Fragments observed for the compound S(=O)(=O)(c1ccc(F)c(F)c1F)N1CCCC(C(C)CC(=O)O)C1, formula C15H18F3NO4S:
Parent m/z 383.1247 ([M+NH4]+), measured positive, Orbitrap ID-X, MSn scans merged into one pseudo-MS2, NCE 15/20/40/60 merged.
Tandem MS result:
67.054 14 C5H7+
80.049 8 C5H6N+
81.013 20
81.070 9 C6H9+
84.081 4 C5H10N+
91.054 4 C7H7+
94.065 14 C6H8N+
95.085 7 C7H11+
108.081 26 C7H10N+
109.088 50 C7H11N+
109.101 6 C8H13+
110.096 6 C7H12N+
129.015 5
147.005 21
152.107 5 C9H14NO+
159.016 30
194.972 48 C6H2F3O2S+
304.062 100 C13H13F3NO2S+
348.087 67 C15H17F3NO3S+
366.097 19 C15H19F3NO4S+
